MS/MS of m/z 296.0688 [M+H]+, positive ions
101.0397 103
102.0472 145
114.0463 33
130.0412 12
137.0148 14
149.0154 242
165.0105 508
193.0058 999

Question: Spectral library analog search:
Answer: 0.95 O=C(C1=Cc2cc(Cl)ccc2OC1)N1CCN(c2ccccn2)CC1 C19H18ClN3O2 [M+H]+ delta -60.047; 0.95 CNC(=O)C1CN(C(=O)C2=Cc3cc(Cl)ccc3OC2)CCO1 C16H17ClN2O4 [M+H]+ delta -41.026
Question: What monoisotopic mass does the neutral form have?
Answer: 295.0611
Question: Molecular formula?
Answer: C14H14ClNO4
Question: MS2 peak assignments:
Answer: 193.0058 C10H6ClO2+; 165.0105 C9H6ClO+; 149.0154 C9H6Cl+; 114.0463 C9H6+; 102.0472 C8H6+; 101.0397 C8H5+
Question: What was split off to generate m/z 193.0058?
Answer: C4H9NO2
Question: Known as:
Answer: 2-[1-(6-chloro-2H-chromen-3-yl)-N-methylformamido]propanoic acid
Question: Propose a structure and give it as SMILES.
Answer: N(C)(C(=O)C1=Cc2cc(Cl)ccc2OC1)C(C)C(=O)O
Question: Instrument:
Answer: Bruker timsTOF Pro 2
Question: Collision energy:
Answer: 20/40/60 eV combined
Question: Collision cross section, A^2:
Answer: 232.7
